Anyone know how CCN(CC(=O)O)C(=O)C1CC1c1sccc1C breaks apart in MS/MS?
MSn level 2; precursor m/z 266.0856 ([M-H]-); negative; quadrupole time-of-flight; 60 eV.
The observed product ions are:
- LARGE: 70.997	96.005	97.012	163.022
- MEDIUM: 82.998	97.015	120.004	135.026
CCS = 164.0
